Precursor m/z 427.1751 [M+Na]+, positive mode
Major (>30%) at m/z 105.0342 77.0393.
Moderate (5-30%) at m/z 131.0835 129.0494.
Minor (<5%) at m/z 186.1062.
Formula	C23H24N4O3
Precursor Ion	C23H24N4NaO3+
Fragments	105.0342 C7H5O+; 77.0393 C6H5+
Diagnostic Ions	105.0342 = benzoyl; 77.0393 = phenyl
Smiles	CC(CNC(=O)c1ccccc1)c1noc(C2CCN(Cc3ccccc3)C2=O)n1
Instrument	Bruker timsTOF Pro 2
Collision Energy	60 eV
Ccs	202.2
